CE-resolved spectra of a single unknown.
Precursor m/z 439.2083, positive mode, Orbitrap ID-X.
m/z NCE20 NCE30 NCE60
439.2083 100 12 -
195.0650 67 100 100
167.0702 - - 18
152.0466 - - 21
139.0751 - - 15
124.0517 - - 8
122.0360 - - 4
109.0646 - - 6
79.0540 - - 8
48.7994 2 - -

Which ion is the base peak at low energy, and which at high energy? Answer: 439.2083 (C22H27N6O4+) and 195.0650 (C10H11O4+), respectively.
ADDUCT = [M+H]+
FRAGMENTS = 195.0650 C10H11O4+; 167.0702 C9H11O3+; 139.0751 C8H11O2+
FORMULA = C22H26N6O4
SMILES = COc1cc(C(=O)N2CC3CN(c4ncnc5c4ncn5C)CC3C2)cc(OC)c1OC
